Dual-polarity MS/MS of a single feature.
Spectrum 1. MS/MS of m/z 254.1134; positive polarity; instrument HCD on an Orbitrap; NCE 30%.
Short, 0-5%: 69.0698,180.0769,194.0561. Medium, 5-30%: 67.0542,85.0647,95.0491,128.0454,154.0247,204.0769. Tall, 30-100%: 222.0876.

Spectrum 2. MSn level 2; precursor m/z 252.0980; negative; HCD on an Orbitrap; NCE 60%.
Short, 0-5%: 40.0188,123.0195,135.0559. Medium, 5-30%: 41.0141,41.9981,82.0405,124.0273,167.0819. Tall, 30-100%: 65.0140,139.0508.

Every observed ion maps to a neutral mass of 253.1061 from 254.1134 as [M+H]+; 253.1053 from 252.0980 as [M-H]-.
1. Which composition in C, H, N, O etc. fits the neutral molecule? C11H15N3O4
2. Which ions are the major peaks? from the [M-H]- precursor, 123.0195 C5H3N2O2-; 82.0405 C3H4N3-; 65.0140 C3HN2-; 41.9981 CNO-; 40.0188 C2H2N-
3. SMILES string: COC1(CC(=O)Nc2cc(C(=O)O)[nH]n2)CCC1
